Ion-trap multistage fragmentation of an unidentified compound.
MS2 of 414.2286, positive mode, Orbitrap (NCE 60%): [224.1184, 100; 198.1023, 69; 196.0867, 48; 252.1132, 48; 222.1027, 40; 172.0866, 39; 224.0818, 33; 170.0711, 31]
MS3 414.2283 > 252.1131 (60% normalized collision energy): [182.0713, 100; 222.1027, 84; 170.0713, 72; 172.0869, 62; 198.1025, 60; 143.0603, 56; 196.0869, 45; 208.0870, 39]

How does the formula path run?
C25H28N5O+ -(C10H14N2)-> C15H14N3O+
ADDUCT: [M+H]+
FORMULA: C25H27N5O
NAME: 2-[3-(4-PHENYLPIPERAZINE-1-CARBONYL)PHENYL]-3-(PYRROLIDIN-1-YL)PYRAZINE
SMILES: O=C(c1cccc(-c2nccnc2N2CCCC2)c1)N1CCN(c2ccccc2)CC1
